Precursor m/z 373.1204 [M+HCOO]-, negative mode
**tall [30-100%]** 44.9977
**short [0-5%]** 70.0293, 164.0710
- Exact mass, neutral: 328.1223
- Write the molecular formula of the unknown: C18H17FN2O3
- Which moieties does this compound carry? amide, benzene ring, furan, aryl fluoride
- Structure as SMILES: Cc1ccc(CNC(=O)CCc2conc2-c2ccc(F)cc2)o1
- Putative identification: 3-[3-(4-FLUOROPHENYL)-1,2-OXAZOL-4-YL]-N-[(5-METHYLFURAN-2-YL)METHYL]PROPANAMIDE
- Which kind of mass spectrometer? Orbitrap ID-X
- Collision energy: 60% (normalized)
